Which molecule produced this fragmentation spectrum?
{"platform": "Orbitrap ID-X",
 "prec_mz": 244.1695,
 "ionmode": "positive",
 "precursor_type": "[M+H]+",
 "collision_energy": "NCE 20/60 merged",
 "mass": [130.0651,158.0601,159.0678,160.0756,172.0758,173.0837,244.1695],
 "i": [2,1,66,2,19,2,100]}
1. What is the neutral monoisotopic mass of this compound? 243.1623
2. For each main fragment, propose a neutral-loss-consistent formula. 172.0758 C11H10NO+, 159.0678 C10H9NO+
3. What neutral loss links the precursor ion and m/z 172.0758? C5H12
4. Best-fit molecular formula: C16H21NO
5. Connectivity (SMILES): CCCCCCCc1cc(=O)c2ccccc2[nH]1
6. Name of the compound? 2-heptylquinolin-4(1H)-one
